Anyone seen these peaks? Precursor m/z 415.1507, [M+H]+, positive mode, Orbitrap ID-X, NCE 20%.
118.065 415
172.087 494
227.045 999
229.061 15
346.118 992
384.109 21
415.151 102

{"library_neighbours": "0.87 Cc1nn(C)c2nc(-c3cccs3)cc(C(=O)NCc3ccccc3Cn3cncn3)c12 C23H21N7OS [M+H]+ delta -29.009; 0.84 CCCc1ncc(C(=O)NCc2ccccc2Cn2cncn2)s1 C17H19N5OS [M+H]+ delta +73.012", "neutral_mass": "414.1440", "formula": "C22H18N6O3", "rdbe": "17", "smiles": "Cc1noc2nc(-c3ccco3)cc(C(=O)NCc3ccccc3Cn3cncn3)c12"}
